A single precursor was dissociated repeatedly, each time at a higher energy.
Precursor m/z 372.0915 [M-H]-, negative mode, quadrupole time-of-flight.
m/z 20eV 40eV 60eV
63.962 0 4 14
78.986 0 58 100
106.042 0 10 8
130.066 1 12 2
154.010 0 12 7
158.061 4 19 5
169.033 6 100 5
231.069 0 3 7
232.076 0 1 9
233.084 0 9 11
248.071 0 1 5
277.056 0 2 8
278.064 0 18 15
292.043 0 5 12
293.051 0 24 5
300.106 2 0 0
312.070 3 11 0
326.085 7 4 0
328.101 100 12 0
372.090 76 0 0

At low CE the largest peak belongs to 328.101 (C18H18NO3S-); by high CE, 78.986 (CH3O2S-) is largest.
fragments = 328.101 C18H18NO3S-; 312.070 C17H14NO3S-; 292.043 C17H10NO2S-; 169.033 C8H9O2S-; 158.061 C10H8NO-; 154.010 C7H6O2S-; 130.066 C9H8N-; 78.986 CH3O2S-
formula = C19H19NO5S
smiles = C(=O)(O)C1Cc2ccccc2CN1C(=O)c1cc(S(C)(=O)=O)ccc1C
name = 2-(5-methanesulfonyl-2-methylbenzoyl)-1,2,3,4-tetrahydroisoquinoline-3-carboxylic acid
